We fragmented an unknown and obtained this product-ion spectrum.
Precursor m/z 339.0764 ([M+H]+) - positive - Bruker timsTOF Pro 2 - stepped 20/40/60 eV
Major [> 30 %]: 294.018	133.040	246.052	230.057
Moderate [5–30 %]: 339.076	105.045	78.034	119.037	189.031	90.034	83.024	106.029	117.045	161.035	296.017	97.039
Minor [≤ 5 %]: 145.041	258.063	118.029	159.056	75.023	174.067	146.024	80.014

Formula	C13H14N4O5S
Name	N,N-dimethyl-3-[(3-methyl-1,2,4-oxadiazol-5-yl)methyl]-2-oxo-2,3-dihydro-1,3-benzoxazole-6-sulfonamide
Smiles	Cc1noc(Cn2c(=O)oc3cc(S(=O)(=O)N(C)C)ccc32)n1
